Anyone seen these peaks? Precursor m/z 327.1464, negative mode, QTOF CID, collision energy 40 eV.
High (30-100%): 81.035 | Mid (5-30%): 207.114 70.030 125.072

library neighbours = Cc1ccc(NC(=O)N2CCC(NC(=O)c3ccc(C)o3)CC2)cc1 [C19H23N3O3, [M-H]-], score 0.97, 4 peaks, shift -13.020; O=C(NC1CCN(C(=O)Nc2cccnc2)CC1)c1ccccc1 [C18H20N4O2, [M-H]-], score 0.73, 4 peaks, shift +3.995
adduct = [M-H]-
formula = C17H20N4O3
fragments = 207.114 C11H15N2O2-, 125.072 C6H9N2O-, 81.035 C5H5O-, 70.030 C3H4NO-
smiles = Cc1ccc(C(=O)NC2CCN(C(=O)Nc3ccncc3)CC2)o1
